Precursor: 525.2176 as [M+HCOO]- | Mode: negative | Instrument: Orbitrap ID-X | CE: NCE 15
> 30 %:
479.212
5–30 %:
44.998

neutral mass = 480.2195
candidate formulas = C26H32N4O3S (-0.2 ppm), C21H35F2N2O6P (-1.4 ppm), C21H36O12 (-2.7 ppm), C15H34F2N6O7S (+3.4 ppm), C24H34F5O2P (-4.7 ppm); 114 CHNOPSFCl formulas within 5 ppm
formula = C26H32N4O3S
fragments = 479.212 C26H31N4O3S-
neutral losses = CH2O2 (formic acid from the adduct) to 479.212
rdbe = 13
smiles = c1ccccc1-n1nc(C)c(S(=O)(=O)N2CCC(C(=O)Nc3c(C)cc(C)cc3C)CC2)c1C
name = 1-[(3,5-DIMETHYL-1-PHENYL-1H-PYRAZOL-4-YL)SULFONYL]-N-(2,4,6-TRIMETHYLPHENYL)PIPERIDINE-4-CARBOXAMIDE
